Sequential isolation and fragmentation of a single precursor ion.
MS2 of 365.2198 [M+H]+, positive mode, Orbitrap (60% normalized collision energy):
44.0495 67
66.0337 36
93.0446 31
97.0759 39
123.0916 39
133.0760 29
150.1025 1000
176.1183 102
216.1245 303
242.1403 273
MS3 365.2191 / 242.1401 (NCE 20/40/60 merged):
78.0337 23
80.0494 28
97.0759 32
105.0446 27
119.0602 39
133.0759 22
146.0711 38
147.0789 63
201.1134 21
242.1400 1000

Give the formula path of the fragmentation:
C19H25N8+, minus C6H9N3 gives C13H16N5+
- Composition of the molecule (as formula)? C19H24N8
- What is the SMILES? Cc1cc(C)n(-c2cc(N3CCN(c4ncnc(C)c4C)CC3)ncn2)n1
